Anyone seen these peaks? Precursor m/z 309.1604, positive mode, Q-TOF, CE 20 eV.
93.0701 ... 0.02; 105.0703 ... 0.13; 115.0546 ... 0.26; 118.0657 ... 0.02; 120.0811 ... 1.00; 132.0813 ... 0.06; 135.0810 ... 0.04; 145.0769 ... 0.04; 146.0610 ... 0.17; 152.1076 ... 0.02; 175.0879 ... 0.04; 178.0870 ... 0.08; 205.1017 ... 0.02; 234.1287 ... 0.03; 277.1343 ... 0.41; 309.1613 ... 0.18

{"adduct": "[M+H]+", "neutral_mass": "308.1525", "formula": "C19H20N2O2", "precursor_ion": "C19H21N2O2+", "fragments": "277.1343 C18H17N2O+; 120.0811 C8H10N+; 115.0546 C9H7+", "rdbe": "11", "groups": "methoxy, urea, benzene ring, alkyne", "smiles": "COCc1ccccc1CNC(=O)NCC#Cc1ccccc1", "name": "3-{[2-(methoxymethyl)phenyl]methyl}-1-(3-phenylprop-2-yn-1-yl)urea"}
